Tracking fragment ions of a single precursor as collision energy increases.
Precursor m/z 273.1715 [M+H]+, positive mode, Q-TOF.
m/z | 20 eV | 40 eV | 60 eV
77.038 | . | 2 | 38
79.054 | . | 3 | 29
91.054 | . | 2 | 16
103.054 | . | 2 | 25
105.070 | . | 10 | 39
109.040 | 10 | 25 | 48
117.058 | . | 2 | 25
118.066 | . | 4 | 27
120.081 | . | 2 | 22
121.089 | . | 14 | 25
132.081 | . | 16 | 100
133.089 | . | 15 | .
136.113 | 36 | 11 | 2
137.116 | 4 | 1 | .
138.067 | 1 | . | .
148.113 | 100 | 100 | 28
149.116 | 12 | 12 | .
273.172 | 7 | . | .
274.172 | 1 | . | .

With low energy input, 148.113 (C10H14N+) is the prominent product ion; with high energy input, 132.081 (C9H10N+) is.
1. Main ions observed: 148.113 C10H14N+; 136.113 C9H14N+; 133.089 C9H11N+; 132.081 C9H10N+; 121.089 C8H11N+; 120.081 C8H10N+; 118.066 C8H8N+; 117.058 C8H7N+
2. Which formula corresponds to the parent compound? C15H20N4O
3. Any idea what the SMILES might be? Cc1ccc(CNC(=O)c2cnn(C)c2)c(N(C)C)c1
